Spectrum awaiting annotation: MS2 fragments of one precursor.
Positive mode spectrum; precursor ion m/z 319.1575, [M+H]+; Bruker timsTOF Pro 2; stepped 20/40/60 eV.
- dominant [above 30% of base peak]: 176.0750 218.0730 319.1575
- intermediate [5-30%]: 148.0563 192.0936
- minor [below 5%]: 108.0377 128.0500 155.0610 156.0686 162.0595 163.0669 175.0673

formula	C16H19FN4O2
smiles	n1ccn(-c2ccc(CNC(=O)NC3(C)CCOC3)cc2F)c1
name	1-{[3-fluoro-4-(1H-imidazol-1-yl)phenyl]methyl}-3-(3-methyloxolan-3-yl)urea
